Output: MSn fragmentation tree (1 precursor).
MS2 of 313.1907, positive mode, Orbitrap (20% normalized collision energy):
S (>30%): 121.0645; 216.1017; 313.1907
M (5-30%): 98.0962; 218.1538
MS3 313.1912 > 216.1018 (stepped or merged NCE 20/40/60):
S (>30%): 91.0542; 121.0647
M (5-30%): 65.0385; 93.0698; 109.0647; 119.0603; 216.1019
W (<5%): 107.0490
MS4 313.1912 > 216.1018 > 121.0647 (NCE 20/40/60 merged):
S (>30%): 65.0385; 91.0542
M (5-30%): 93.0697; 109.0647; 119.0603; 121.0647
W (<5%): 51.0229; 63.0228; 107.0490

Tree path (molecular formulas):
C19H25N2O2+ -(C6H11N)-> C13H14NO2+ -(C5H5NO)-> C8H9O+
Adduct: [M+H]+
Formula: C19H24N2O2
Smiles: COc1ccccc1CN1CCCC(COc2ccncc2)C1
